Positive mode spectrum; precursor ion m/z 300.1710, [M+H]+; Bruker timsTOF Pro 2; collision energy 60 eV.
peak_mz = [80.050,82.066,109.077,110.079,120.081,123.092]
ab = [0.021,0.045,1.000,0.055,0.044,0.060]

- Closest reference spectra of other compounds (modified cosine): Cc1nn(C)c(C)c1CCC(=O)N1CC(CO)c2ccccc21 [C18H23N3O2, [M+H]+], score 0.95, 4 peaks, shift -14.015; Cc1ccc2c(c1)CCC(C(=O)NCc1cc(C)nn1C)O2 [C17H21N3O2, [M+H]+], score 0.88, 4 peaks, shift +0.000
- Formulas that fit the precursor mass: C17H21N3O2 (+1.2 ppm), C14H22FN3O3 (-2.7 ppm), C10H18FN9O (+6.3 ppm), C11H26ClN3O4 (+8.5 ppm); 22 CHNOPSFCl formulas within 10 ppm
- Predicted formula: C17H21N3O2
- Top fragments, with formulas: 123.092 C7H11N2+, 120.081 C8H10N+, 109.077 C6H9N2+, 82.066 C5H8N+
- Rings/DBs: 9
- Give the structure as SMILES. Cc1c(CCC(=O)N2c3ccccc3OCC2C)cnn1C
- State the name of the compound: 3-(1,5-dimethyl-1H-pyrazol-4-yl)-1-(3-methyl-3,4-dihydro-2H-1,4-benzoxazin-4-yl)propan-1-one
